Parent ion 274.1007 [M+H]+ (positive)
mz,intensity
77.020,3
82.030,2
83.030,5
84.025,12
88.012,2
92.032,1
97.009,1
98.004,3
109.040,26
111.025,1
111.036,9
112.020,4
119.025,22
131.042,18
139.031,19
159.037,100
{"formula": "C11H13F2N3O3", "fragments": "159.037 C6H5F2N2O+; 139.031 C6H4FN2O+; 131.042 C5H5F2N2+; 119.025 C6H3N2O+; 109.040 C5H5N2O+", "name": "1-({[5-(difluoromethyl)-1-methyl-1H-pyrazol-4-yl]formamido}methyl)cyclopropane-1-carboxylic acid", "smiles": "Cn1ncc(C(=O)NCC2(C(=O)O)CC2)c1C(F)F", "instrument": "Bruker timsTOF Pro 2", "collision_energy": "60 eV", "ccs": "156.0"}
